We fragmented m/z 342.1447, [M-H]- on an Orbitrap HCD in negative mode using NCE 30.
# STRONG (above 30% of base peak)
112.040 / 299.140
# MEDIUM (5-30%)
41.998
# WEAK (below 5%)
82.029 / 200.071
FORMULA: C18H21N3O4
GROUPS: amide, alcohol, benzene ring, pyrimidine
SMILES: O=C(NCc1cn(CCO)c(=O)[nH]c1=O)c1ccc2c(c1)CCCC2
